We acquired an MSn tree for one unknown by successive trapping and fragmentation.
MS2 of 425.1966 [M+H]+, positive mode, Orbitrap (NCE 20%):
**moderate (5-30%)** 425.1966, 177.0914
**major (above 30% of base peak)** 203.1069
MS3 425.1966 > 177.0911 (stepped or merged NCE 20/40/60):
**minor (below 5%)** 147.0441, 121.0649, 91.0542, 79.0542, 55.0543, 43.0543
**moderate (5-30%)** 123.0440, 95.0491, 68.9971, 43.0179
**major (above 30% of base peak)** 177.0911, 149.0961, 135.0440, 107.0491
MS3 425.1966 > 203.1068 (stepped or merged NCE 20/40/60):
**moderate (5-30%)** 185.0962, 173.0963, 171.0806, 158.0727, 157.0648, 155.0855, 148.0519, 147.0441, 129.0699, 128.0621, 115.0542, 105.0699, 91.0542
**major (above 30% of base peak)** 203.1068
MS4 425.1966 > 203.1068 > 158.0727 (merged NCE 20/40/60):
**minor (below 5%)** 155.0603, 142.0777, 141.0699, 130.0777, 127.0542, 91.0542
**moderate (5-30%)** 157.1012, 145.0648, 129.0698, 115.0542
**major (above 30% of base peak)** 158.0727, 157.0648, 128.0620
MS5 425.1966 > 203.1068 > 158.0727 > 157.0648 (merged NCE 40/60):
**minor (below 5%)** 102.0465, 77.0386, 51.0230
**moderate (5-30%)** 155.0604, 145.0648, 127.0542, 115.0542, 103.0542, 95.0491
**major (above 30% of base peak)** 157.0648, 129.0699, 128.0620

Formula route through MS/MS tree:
C25H29O6+ -(C14H16O4)-> C11H13O2+
C25H29O6+ -(C12H14O4)-> C13H15O2+ -(C2H5O)-> C11H10O+ -(H)-> C11H9O+
Formula	C25H28O6
Name	Dihydromunduletone
Smiles	COc1c(CC(=O)c2cc3c(cc2O)OC(C)(C)C(O)C3)ccc2c1C=CC(C)(C)O2
